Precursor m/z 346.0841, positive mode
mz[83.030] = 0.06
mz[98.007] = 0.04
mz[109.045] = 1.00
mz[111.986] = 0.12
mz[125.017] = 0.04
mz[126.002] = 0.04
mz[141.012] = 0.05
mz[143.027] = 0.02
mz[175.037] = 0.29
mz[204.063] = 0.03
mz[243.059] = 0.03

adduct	[M+H]+
candidate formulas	C14H14F3N3O2S (+2.7 ppm), C19H17ClFNS (+4.0 ppm), C8H15Cl2F2N9 (-7.9 ppm); 98 CHNOPSFCl formulas within 10 ppm
formula	C14H14F3N3O2S
precursor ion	C14H15F3N3O2S+
groups	amide; primary amine; benzene ring; thiazole; trifluoromethyl
smiles	FC(F)(F)Oc1ccccc1CN(C)C(=O)c1csc(CN)n1
instrument	Bruker timsTOF Pro 2
collision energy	40 eV
ccs	169.4
